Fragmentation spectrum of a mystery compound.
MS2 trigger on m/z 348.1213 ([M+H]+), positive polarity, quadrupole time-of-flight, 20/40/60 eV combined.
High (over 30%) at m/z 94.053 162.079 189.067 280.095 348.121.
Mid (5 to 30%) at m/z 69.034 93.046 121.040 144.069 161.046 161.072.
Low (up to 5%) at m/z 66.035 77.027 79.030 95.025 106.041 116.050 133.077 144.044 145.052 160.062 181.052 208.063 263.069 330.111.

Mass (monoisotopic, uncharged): 347.1131
Precursor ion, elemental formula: C17H14N7O2+
Which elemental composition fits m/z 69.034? C4H5O+
Based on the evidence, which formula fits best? C17H13N7O2
Moieties: amide, pyridine, imidazole
Structural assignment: C1CC1C(=O)Nc1cc(-c2nc(-c3cnc4cnccn34)no2)ccn1
